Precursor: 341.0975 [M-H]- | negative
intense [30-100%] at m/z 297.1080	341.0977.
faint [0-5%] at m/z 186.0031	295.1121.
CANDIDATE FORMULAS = C15H19FN2O4S (-0.5 ppm), C18H18N2O3S (+2.8 ppm), C19H11FN6 (+5.4 ppm); 91 CHNOPSFCl formulas within 10 ppm
FORMULA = C15H19FN2O4S
PRECURSOR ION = C15H18FN2O4S-
SMILES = CN1CCC2(CC1)CCN2S(=O)(=O)c1ccc(C(=O)O)cc1F
INSTRUMENT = Bruker timsTOF Pro 2
COLLISION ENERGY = 20 eV
CCS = 195.3
